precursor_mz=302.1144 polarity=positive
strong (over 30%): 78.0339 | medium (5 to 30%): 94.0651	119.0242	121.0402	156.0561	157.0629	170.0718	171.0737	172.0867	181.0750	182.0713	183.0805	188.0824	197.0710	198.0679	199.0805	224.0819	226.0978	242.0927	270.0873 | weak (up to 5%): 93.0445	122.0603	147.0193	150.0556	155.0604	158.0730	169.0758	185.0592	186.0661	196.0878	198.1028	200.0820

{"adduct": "[M+H]+", "formula": "C15H15N3O4", "precursor_ion": "C15H16N3O4+", "fragments": "170.0718 C10H8N3+, 121.0402 C6H5N2O+, 78.0339 C5H4N+", "smiles": "COC(=O)c1ncccc1NC(=O)c1noc2c1CCCC2", "name": "methyl 3-(4,5,6,7-tetrahydro-1,2-benzoxazole-3-amido)pyridine-2-carboxylate", "instrument": "Bruker timsTOF Pro 2", "collision_energy": "40 eV", "ccs": "168.4"}
